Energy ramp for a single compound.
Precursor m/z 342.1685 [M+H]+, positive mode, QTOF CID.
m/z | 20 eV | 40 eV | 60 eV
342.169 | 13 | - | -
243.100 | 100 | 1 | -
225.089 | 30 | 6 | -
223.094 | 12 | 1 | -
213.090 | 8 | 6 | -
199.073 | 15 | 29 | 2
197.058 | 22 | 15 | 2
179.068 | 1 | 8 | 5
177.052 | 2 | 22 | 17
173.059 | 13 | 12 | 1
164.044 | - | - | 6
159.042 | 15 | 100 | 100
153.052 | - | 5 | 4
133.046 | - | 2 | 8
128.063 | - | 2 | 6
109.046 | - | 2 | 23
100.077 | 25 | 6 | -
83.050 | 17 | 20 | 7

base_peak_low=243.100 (C13H14F3O+); base_peak_high=159.042 (C8H6F3+)
For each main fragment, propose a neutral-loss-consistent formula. 243.100 C13H14F3O+; 225.089 C13H12F3+; 199.073 C11H10F3+; 197.058 C11H8F3+; 159.042 C8H6F3+; 100.077 C5H10NO+; 83.050 C5H7O+. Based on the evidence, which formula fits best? C18H22F3NO2. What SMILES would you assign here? CC1CC1C(=O)NC(c1cccc(C(F)(F)F)c1)C1CCOCC1.
